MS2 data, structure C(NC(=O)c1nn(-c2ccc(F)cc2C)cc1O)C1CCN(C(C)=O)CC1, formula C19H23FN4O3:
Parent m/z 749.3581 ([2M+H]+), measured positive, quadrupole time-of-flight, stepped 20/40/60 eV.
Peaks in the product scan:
strong (>30%): 375.183
medium (5-30%): 333.173
weak (<5%): 98.096 140.107
